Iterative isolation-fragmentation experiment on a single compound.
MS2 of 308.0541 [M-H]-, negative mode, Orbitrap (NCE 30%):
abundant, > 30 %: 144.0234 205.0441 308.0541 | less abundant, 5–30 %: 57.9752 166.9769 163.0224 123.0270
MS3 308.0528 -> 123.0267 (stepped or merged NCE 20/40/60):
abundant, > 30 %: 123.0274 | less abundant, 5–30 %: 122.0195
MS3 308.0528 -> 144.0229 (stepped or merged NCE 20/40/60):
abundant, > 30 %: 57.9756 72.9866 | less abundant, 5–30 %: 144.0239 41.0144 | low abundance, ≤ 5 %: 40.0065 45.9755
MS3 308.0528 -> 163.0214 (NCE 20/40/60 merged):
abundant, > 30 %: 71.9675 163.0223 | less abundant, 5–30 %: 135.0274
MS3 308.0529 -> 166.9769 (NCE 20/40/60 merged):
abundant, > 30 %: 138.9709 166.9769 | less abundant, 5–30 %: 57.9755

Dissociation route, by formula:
C13H14N3O2S2- -(C6H7N3O2S)-> C7H7S-
C13H14N3O2S2- -(C9H8OS)-> C4H6N3OS-
C13H14N3O2S2- -(C4H7N3OS)-> C9H7OS-
- From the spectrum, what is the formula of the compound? C13H15N3O2S2
- Structure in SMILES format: COCc1nnc(NC(=O)CSc2ccc(C)cc2)s1
